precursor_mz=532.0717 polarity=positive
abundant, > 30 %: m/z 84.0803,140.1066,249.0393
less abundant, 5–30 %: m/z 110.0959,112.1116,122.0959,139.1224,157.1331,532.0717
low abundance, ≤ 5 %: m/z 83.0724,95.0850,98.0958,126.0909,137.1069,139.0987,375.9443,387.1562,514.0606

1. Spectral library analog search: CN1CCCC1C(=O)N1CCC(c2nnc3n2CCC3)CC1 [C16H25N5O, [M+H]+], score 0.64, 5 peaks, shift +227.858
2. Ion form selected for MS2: [M+H]+
3. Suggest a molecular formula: C21H21F3IN3O2
4. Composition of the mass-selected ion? C21H22F3IN3O2+
5. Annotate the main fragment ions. 249.0393 C13H6F3NO+; 157.1331 C8H17N2O+; 140.1066 C8H14NO+; 139.1224 C8H15N2+; 122.0959 C8H12N+; 112.1116 C7H14N+; 110.0959 C7H12N+; 84.0803 C5H10N+
6. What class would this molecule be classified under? Benzoic acids and derivatives
7. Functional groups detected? amide, alcohol, secondary amine, aniline nitrogen, benzene ring, piperidine, aryl fluoride
8. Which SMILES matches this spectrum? O=C(c1ccc(F)c(F)c1Nc1ccc(I)cc1F)N1CC(O)(C2CCCCN2)C1
9. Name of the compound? Cobimetinib
10. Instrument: Orbitrap ID-X
11. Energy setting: NCE 20%
